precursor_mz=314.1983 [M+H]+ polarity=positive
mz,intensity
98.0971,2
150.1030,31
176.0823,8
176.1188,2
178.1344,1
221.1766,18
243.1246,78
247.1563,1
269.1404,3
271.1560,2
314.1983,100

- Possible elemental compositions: C17H23N5O (+2.4 ppm), C9H27N7O3S (+4.5 ppm), C11H25F2N5O3 (-4.9 ppm), C12H23F4N5 (+6.6 ppm); 16 CHNOPSFCl formulas within 10 ppm
- Deduce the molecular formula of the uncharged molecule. C17H23N5O
- Give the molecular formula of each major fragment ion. 243.1246 C13H15N4O+, 221.1766 C12H21N4+, 150.1030 C8H12N3+
- What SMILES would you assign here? CCN1CCN(c2cc(CNC(=O)c3ccc[nH]3)ccn2)CC1
- Can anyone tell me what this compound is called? N-{[2-(4-ethylpiperazin-1-yl)pyridin-4-yl]methyl}-1H-pyrrole-2-carboxamide
- MS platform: Bruker timsTOF Pro 2
- CE: 20 eV
- CCS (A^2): 182.6
